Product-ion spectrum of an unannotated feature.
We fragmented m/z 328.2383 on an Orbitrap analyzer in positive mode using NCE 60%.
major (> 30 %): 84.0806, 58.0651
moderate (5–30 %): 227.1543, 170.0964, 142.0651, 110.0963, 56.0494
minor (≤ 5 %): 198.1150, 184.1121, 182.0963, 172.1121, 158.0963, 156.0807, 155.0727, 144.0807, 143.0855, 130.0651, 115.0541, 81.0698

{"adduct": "[M+H]+", "formula": "C20H29N3O", "smiles": "CCC(C)NC(=O)C(C)N1CCC(c2c[nH]c3ccccc23)CC1"}
